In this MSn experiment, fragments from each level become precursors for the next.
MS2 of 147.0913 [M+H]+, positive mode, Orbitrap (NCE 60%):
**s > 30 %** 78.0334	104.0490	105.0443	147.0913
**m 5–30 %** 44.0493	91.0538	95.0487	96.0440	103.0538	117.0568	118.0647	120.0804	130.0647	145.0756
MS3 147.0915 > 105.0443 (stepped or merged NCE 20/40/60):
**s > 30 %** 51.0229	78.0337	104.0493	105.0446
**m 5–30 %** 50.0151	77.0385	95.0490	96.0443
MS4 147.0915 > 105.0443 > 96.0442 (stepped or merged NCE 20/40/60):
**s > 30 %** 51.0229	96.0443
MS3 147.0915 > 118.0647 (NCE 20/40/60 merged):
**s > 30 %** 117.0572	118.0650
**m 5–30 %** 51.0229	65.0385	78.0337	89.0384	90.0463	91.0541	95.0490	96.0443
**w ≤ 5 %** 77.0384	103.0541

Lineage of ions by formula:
C9H11N2+ -(C3H6)-> C6H5N2+
C9H11N2+ -(CH3N)-> C8H8N+
Which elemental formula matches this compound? C9H10N2
Any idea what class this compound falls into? Organoheterocyclic compounds > Pyridines and derivatives
Putative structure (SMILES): n1cccc(C2=NCCC2)c1
Best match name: Myosmine
Typical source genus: Nicotiana
